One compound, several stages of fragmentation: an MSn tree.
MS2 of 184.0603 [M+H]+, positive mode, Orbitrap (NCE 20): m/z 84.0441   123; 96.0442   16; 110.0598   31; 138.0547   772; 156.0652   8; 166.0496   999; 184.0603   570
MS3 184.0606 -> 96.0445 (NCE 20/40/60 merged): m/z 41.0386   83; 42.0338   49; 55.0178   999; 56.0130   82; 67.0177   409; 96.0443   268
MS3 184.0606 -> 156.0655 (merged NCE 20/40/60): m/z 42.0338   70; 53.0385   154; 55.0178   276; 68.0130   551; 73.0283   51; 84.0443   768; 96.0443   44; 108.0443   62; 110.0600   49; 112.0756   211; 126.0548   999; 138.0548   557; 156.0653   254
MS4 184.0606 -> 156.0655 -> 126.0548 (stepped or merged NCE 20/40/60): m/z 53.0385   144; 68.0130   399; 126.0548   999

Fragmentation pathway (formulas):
C8H10NO4+ -(C3H4O3)-> C5H6NO+
C8H10NO4+ -(CO)-> C7H10NO3+ -(CH2O)-> C6H8NO2+
FORMULA: C8H9NO4
SMILES: c1c(O)cc(C)n(CC(=O)O)c1=O
